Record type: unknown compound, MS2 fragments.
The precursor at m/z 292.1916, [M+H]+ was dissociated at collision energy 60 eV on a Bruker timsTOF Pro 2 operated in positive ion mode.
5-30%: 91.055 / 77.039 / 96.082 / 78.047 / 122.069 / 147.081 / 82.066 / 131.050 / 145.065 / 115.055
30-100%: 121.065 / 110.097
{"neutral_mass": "291.1834", "precursor_ion": "C17H26NO3+", "fragments": "147.081 C10H11O+, 121.065 C8H9O+, 110.097 C7H12N+, 96.082 C6H10N+, 91.055 C7H7+, 82.066 C5H8N+, 78.047 C6H6+, 77.039 C6H5+", "diagnostic_ions": "121.065 = methoxybenzyl, 91.055 = benzyl/tropylium, 77.039 = phenyl", "formula": "C17H25NO3", "rdbe": "6", "groups": "carboxylic acid; methoxy; tertiary amine; benzene ring; piperidine", "name": "2-{4-[(4-methoxyphenyl)methyl]piperidin-1-yl}butanoic acid", "smiles": "COc1ccc(CC2CCN(C(CC)C(=O)O)CC2)cc1"}
